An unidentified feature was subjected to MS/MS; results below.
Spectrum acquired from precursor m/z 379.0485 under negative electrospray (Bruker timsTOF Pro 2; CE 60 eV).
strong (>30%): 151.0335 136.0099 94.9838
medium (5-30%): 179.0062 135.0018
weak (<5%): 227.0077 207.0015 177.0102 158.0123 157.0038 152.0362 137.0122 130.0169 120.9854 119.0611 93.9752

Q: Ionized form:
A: [M-H]-
Q: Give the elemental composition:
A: C16H11F3N4O2S
Q: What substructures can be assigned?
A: amide; benzene ring; thiophene; pyrazole; trifluoromethyl
Q: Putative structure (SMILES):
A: Cc1nn(C)c2sc(C(=O)Nc3ccc4oc(C(F)(F)F)nc4c3)cc12
